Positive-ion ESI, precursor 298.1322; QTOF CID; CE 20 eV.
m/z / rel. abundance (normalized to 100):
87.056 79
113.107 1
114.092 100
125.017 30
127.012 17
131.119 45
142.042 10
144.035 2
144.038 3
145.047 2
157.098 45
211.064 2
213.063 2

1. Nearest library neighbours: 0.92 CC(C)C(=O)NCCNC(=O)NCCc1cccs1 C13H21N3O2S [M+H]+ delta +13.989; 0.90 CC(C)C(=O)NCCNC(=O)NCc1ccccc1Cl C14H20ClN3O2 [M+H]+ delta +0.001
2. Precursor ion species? [M+H]+
3. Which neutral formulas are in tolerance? C9H17F2N5O4 (+0.2 ppm), C14H20ClN3O2 (+1.7 ppm), C12H16F5N3 (-5.1 ppm), C15H23NOS2 (+9.5 ppm); 29 CHNOPSFCl formulas within 10 ppm
4. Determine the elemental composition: C14H20ClN3O2
5. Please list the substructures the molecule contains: amide, urea, benzene ring, aryl chloride
6. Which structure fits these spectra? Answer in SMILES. CC(C)C(=O)NCCNC(=O)NCc1ccc(Cl)cc1
